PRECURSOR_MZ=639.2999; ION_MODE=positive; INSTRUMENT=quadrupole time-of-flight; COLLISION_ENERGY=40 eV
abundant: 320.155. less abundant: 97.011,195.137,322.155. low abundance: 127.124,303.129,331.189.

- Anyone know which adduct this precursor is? [2M+H]+
- What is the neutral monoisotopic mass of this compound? 319.1467
- Proposed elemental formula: C15H21N5OS
- Detected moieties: amide, primary amine, piperidine, thiophene
- Structure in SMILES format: CC(N)C1CCCN(C(=O)c2cn(Cc3cccs3)nn2)C1
